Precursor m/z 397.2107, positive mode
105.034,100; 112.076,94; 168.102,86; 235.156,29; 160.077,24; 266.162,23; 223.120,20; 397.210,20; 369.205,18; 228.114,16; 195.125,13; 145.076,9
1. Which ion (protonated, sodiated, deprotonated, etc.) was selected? [M+H]+
2. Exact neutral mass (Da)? 396.2022
3. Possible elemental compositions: C19H24N8O2 (+3.0 ppm), C20H38Cl2OS (+3.5 ppm), C10H27F3N8O5 (-5.6 ppm), C17H34Cl2N4O2 (-6.2 ppm); 77 CHNOPSFCl formulas within 10 ppm
4. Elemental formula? C19H24N8O2
5. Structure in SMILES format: n1c(-c2ccccc2)nnn1C(C)C(=O)N1CCC(c2nc(N(C)C)no2)CC1
6. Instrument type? Bruker timsTOF Pro 2
7. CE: 20 eV
8. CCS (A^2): 189.4
